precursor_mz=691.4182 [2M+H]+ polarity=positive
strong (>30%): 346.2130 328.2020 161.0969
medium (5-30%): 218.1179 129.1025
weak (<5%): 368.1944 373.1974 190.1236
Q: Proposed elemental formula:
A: C19H27N3O3
Q: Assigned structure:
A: CC(C)(C)c1ccc(C(=O)NCC(=O)NC2CCNC(=O)CC2)cc1
Q: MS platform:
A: Bruker timsTOF Pro 2
Q: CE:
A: stepped 20/40/60 eV
Q: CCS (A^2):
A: 272.2
